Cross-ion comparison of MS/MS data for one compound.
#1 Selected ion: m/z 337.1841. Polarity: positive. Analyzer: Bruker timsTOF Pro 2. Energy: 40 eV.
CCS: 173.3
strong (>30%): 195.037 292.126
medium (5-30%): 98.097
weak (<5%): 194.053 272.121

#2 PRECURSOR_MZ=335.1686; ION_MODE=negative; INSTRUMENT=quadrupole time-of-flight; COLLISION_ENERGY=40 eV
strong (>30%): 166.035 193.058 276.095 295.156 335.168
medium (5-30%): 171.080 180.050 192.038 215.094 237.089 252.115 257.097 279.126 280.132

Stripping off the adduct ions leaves 336.1768 from 337.1841 as [M+H]+; 336.1759 from 335.1686 as [M-H]-.
formula: C17H22F2N4O
fragments: from the [M+H]+ precursor, 292.126 C15H16F2N3O+; 195.037 C9H5F2N2O+; 194.053 C9H6F2N3+; 98.097 C6H12N+
smiles: CN(C)CC1CCCCN1C(=O)c1cccc2[nH]c(C(F)F)nc12
